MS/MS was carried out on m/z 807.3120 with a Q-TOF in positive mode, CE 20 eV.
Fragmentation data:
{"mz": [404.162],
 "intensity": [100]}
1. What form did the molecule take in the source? [2M+H]+
2. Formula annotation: C23H21N3O4
3. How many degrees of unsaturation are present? 15
